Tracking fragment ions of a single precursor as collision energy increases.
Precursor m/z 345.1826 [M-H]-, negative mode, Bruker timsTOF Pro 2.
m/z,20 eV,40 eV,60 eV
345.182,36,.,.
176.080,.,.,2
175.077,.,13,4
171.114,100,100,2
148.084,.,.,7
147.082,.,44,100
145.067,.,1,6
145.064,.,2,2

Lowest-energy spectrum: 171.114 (C8H15N2O2-) on top. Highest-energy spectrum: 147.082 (C10H11O-) on top.
1. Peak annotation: 175.077 C11H11O2-; 171.114 C8H15N2O2-; 147.082 C10H11O-
2. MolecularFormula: C19H26N2O4
3. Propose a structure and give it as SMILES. Cc1cc2c(cc1C)C(C(=O)N1CCC(N(C)CC(=O)O)CC1)CO2
4. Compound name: 2-{[1-(5,6-dimethyl-2,3-dihydro-1-benzofuran-3-carbonyl)piperidin-4-yl](methyl)amino}acetic acid
